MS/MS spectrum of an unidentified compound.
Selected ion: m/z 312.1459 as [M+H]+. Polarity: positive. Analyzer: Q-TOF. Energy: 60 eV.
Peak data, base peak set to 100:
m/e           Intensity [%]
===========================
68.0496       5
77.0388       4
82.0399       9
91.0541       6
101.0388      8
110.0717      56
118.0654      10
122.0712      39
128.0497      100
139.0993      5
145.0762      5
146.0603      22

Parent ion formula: C16H18N5O2+. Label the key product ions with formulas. 128.0497 C9H6N+, 122.0712 C6H8N3+, 110.0717 C5H8N3+. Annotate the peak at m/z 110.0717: C5H8N3+. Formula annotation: C16H17N5O2. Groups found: amide; lactam; benzene ring. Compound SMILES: O=C1CC(C(=O)NCc2nnc3n2CCC3)c2ccccc2N1.
